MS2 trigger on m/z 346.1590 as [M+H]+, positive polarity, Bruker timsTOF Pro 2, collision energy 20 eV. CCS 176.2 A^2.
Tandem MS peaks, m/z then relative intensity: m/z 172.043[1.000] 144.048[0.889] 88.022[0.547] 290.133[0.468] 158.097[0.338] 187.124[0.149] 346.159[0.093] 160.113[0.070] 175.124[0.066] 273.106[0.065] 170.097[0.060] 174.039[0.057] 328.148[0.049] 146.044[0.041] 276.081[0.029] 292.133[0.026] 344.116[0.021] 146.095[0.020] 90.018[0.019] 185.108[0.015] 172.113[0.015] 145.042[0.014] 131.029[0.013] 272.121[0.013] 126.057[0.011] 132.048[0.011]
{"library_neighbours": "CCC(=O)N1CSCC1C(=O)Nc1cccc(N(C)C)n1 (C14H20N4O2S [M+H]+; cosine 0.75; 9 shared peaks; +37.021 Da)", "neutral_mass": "345.1511", "candidate_formulas": "C10H25ClFN7OS (+1.0 ppm), C18H23N3O2S (+1.8 ppm), C10H19N9O5 (+2.3 ppm), C9H24ClN7O5 (-3.0 ppm); 57 CHNOPSFCl formulas within 10 ppm", "formula": "C18H23N3O2S", "groups": "amide, thioether, benzene ring, indole", "smiles": "c1(CCNC(=O)C2CSCN2C(=O)CC)c[nH]c2cc(C)ccc12"}
